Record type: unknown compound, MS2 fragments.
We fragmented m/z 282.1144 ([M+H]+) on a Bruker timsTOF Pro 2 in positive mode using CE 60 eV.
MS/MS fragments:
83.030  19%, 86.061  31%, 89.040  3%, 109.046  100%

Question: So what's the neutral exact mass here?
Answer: 281.1063
Question: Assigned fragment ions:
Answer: 109.046 C7H6F+, 86.061 C4H8NO+
Question: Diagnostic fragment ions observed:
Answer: 109.046 = fluorobenzyl
Question: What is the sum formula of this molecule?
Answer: C14H16FNO4
Question: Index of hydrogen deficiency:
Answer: 7
Question: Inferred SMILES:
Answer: O=C(O)CC1COCCN1C(=O)Cc1cccc(F)c1
